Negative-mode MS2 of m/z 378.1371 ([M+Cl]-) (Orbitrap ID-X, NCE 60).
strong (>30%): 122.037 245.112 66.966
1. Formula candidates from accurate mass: C14H25N5O3S (-0.3 ppm), C13H27ClFN3O4 (+0.8 ppm), C17H21F4N3 (+1.6 ppm), C22H21N3O (-2.2 ppm); 21 CHNOPSFCl formulas within 5 ppm
2. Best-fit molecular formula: C14H25N5O3S
3. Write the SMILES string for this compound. Cc1c(C(C)NC(=O)NC2CCN(S(C)(=O)=O)CC2)cnn1C
